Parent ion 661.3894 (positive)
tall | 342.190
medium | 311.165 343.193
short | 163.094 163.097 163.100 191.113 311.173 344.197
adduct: [2M+Na]+
neutral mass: 319.2008
formula: C16H25N5O2
smiles: O=C(NCCCn1cccn1)N1CCCN(C(=O)C2CC2)CC1
instrument: Bruker timsTOF Pro 2
collision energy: stepped 20/40/60 eV
ccs: 251.9
